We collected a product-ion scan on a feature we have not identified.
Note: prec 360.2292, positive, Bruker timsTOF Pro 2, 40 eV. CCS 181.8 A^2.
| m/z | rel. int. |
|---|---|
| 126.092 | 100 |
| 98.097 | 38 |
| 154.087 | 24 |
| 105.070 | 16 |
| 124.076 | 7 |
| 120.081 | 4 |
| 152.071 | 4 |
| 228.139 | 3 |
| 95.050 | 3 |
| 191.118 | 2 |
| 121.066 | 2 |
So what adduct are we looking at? [M+H]+. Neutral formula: C20H29N3O3. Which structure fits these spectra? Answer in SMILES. O=C(CN1CCCCCC1=O)NCc1cccc(CN2CCOCC2)c1.
